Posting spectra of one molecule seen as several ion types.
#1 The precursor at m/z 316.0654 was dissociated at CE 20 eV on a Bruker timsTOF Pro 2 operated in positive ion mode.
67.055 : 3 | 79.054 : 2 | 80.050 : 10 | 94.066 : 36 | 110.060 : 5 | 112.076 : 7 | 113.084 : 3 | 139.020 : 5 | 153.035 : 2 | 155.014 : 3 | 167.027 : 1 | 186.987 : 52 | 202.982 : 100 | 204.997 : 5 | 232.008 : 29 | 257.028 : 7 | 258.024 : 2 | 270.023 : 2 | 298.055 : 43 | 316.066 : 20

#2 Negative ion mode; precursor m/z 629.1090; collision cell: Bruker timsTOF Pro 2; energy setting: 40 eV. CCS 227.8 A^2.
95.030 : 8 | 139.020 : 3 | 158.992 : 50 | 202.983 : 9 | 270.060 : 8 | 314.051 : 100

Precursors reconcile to 315.0581 from 316.0654 as [M+H]+, 315.0581 from 629.1090 as [2M-H]-.
What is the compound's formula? C13H14FNO5S
What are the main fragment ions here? from the [2M-H]- precursor, 314.051 C13H13FNO5S-; 270.060 C12H13FNO3S-; 202.983 C7H4FO4S-; 158.992 C6H4FO2S-; 95.030 C6H4F-
Structure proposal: O=C(O)c1ccc(S(=O)(=O)N2CC(O)(C3CC3)C2)c(F)c1
Substance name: 4-[(3-cyclopropyl-3-hydroxyazetidin-1-yl)sulfonyl]-3-fluorobenzoic acid
